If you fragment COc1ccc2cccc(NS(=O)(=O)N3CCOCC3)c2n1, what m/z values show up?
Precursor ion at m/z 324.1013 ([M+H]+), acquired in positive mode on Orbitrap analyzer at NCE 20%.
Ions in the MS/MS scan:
30-100% at m/z 173.0711 [C10H9N2O+] 237.0329 [C10H9N2O3S+].
5-30% at m/z 88.0757 [C4H10NO+].
